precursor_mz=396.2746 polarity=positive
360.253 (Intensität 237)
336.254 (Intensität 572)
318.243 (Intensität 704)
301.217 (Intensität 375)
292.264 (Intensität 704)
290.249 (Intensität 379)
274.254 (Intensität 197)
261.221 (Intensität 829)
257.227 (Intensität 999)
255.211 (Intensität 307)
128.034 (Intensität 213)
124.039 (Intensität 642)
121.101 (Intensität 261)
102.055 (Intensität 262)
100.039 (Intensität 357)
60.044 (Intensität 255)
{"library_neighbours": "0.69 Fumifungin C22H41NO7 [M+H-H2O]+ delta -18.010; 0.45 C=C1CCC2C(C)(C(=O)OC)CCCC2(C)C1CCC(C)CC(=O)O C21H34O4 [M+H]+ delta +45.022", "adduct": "[M+H-2H2O]+", "formula": "C22H41NO7", "fragments": "336.254 C20H34NO3+; 261.221 C18H29O+; 124.039 C6H6NO2+", "np_class": "Fatty acids; Sphingolipids; Sphingoid bases", "name": "Sphingofungin D", "smiles": "CCCCCCC(O)CCCCCCC=CC(O)C(O)C(O)C(NC(C)=O)C(=O)O", "instrument": "Orbitrap ID-X", "collision_energy": "NCE 20"}
